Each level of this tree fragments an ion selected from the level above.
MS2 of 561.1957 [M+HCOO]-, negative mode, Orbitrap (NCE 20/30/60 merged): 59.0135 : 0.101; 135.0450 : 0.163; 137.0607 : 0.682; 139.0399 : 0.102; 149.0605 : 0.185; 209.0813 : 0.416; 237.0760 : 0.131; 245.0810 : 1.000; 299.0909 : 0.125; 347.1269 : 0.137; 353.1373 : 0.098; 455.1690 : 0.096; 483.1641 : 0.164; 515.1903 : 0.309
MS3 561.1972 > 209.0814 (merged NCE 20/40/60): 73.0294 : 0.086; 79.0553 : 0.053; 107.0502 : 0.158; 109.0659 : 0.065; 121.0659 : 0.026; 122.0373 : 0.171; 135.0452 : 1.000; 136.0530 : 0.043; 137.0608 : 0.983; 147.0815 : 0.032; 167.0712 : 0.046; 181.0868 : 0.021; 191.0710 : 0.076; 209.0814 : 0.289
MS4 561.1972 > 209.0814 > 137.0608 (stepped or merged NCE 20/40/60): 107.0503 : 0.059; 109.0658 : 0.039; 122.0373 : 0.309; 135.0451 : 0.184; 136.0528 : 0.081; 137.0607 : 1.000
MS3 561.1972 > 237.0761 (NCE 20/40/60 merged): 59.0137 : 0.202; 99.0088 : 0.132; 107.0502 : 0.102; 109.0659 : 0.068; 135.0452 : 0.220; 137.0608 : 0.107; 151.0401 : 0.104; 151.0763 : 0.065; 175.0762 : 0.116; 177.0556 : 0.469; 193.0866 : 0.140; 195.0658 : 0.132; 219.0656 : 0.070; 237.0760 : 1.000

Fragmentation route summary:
C28H33O12- -(C17H20O8)-> C11H13O4- -(C3H4O2)-> C8H9O2-
C28H33O12- -(C16H20O7)-> C12H13O5-
{"formula": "C27H32O10", "class": "Lipids and lipid-like molecules > Fatty Acyls > Eicosanoids", "np_class": "Terpenoids / Triterpenoids / Limonoids", "smiles": "COC(=O)C(O)C1C2(C)CC3(O)C(C(=O)C2O)C24OC25CC(=O)OC(c2ccoc2)C5(C)CCC4C13C", "main_family": "Meliaceae"}
